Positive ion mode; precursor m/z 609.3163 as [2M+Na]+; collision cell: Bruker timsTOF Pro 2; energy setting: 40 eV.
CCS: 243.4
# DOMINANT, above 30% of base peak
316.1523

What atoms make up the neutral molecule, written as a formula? C16H23NO4
